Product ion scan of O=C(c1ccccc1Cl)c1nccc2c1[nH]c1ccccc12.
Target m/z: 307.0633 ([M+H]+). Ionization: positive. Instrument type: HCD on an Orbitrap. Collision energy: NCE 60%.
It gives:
271.0869 9 C18H11N2O+
185.0708 56
167.0602 100 C11H7N2+
140.0493 25
